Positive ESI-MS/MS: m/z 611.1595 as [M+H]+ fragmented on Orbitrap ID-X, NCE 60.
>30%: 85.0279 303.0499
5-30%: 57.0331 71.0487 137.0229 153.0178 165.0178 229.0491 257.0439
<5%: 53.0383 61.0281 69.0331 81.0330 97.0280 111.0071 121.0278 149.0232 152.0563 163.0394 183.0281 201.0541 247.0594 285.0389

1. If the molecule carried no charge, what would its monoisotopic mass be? 610.1534
2. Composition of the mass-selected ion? C27H31O16+
3. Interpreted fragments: 303.0499 C15H11O7+, 257.0439 C14H9O5+, 165.0178 C8H5O4+, 153.0178 C7H5O4+, 137.0229 C7H5O3+, 85.0279 C4H5O2+, 71.0487 C4H7O+, 57.0331 C3H5O+
4. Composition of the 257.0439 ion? C14H9O5+
5. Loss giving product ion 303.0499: C12H20O9
6. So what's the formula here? C27H30O16
7. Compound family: Phenylpropanoids and polyketides > Flavonoids > Flavonoid glycosides
8. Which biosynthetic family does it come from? Shikimates and Phenylpropanoids / Flavonoids
9. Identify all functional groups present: phenol; alcohol; glycoside; benzene ring
10. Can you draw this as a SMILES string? CC1OC(OCC2OC(Oc3c(-c4ccc(O)c(O)c4)oc4cc(O)cc(O)c4c3=O)C(O)C(O)C2O)C(O)C(O)C1O
11. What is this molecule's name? RUTIN
